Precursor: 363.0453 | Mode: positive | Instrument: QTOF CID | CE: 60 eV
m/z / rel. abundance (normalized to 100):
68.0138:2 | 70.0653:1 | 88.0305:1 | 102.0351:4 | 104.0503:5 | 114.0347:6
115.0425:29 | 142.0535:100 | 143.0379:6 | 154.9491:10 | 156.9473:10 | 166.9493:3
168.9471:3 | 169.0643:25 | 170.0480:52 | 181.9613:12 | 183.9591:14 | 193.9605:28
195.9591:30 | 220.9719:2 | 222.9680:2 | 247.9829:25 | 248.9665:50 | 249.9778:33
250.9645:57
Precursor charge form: [M+H]+. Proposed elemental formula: C15H15BrN4O2. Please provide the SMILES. c1cc(Br)ccc1-n1cnc(C(=O)N2CCNC(=O)C2C)c1.
